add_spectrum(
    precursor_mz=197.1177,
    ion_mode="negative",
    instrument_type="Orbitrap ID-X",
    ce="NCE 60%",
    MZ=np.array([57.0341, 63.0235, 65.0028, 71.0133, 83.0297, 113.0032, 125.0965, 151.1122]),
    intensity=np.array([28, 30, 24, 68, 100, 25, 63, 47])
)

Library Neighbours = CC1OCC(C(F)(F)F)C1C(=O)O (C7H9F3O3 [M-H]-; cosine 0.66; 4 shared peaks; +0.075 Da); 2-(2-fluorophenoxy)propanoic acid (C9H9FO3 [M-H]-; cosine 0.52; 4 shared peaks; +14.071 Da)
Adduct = [M-H]-
Candidate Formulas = C11H18O3 (-3.1 ppm)
Formula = C11H18O3
Smiles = O=C(O)C1CC(O)(C2CCCCC2)C1
